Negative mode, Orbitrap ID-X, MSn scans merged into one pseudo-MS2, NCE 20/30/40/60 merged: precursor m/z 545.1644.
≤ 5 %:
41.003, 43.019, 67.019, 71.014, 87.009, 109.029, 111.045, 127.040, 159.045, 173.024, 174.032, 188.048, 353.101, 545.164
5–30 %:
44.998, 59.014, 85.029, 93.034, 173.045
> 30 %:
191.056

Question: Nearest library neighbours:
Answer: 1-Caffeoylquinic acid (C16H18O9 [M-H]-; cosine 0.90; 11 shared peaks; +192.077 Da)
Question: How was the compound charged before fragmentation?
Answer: [M-H]-
Question: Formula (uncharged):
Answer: C27H30O12
Question: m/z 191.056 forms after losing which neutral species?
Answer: C20H18O6
Question: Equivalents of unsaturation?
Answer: 13
Question: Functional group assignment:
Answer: carboxylic acid; ester; phenol; alcohol; methoxy; benzene ring
Question: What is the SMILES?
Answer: COc1cc(C2Oc3c(OC)cc(C=CC(=O)OC4CC(O)(C(=O)O)CC(O)C4O)cc3C2CO)ccc1O
